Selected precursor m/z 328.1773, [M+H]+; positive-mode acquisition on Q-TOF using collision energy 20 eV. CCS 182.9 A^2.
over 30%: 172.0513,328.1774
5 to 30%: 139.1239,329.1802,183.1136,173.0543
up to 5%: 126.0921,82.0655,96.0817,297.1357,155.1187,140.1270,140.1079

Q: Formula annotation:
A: C17H21N5O2
Q: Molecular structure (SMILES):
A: CNC(=O)CC1CCN(C(=O)c2cnn(-c3cccnc3)c2)CC1
